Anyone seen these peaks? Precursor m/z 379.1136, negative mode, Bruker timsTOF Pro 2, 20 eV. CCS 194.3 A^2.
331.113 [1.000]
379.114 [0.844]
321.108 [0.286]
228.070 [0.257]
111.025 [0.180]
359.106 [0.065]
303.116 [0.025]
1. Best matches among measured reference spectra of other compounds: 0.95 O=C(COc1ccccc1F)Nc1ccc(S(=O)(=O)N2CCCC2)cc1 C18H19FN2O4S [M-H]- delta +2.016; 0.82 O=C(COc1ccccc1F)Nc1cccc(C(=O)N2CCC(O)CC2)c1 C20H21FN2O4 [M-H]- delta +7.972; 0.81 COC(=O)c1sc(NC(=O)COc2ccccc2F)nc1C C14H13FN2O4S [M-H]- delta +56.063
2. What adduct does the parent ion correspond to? [M-H]-
3. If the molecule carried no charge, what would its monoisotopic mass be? 380.1206
4. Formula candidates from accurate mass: C8H17ClF4N10O (-0.7 ppm), C18H21FN2O4S (+0.7 ppm), C20H23Cl2FN2 (-3.6 ppm); 142 CHNOPSFCl formulas within 10 ppm
5. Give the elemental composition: C18H21FN2O4S
6. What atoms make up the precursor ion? C18H20FN2O4S-
7. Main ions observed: 331.113 C17H19N2O3S-; 321.108 C16H18FN2O2S-; 111.025 C6H4FO-
8. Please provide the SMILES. CC(C)N(C)S(=O)(=O)c1ccc(NC(=O)COc2ccccc2F)cc1
